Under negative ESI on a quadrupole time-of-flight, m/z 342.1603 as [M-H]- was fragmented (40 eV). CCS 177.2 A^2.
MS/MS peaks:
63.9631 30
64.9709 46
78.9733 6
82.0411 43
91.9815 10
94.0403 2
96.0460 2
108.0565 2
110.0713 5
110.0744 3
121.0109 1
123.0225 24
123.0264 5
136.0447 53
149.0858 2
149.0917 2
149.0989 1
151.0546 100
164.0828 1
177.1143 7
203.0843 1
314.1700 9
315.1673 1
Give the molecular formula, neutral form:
C14H25N5O3S
Which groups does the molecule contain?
lactam, sulfonamide, pyrazole
Putative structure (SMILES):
n1(CC)nccc1N1CCCC(NS(=O)(=O)N(CC)CC)C1=O
What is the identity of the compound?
3-[(diethylsulfamoyl)amino]-1-(1-ethyl-1H-pyrazol-5-yl)piperidin-2-one
